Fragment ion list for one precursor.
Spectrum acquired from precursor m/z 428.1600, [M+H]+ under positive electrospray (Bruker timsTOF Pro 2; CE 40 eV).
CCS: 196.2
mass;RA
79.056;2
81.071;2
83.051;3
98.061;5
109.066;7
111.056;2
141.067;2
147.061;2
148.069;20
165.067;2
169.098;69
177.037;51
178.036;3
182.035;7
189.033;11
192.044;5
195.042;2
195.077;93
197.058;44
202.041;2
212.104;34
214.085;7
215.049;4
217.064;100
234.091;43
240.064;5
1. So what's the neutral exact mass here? 427.1519
2. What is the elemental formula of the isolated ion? C20H22F4N3O3+
3. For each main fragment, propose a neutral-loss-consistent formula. 212.104 C9H14N3O3+; 195.077 C9H11N2O3+; 189.033 C9H5F4+; 98.061 C5H8NO+
4. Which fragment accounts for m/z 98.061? C5H8NO+
5. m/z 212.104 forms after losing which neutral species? C11H8F4
6. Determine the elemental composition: C20H21F4N3O3
7. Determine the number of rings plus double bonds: 10
8. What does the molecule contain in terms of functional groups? urea, benzene ring, trifluoromethyl, aryl fluoride
9. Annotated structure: O=C(NCC1(c2cc(F)cc(C(F)(F)F)c2)CC1)Nc1cc(C2CCOCC2)on1
10. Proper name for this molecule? 3-({1-[3-fluoro-5-(trifluoromethyl)phenyl]cyclopropyl}methyl)-1-[5-(oxan-4-yl)-1,2-oxazol-3-yl]urea
